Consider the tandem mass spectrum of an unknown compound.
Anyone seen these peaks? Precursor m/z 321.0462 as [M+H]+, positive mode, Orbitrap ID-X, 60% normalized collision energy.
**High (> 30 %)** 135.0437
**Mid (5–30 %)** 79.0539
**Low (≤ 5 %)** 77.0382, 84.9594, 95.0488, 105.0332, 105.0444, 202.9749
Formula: C15H13ClN2O2S
Smiles: S=C(NCc1ccc2c(c1)OCO2)Nc1ccc(Cl)cc1
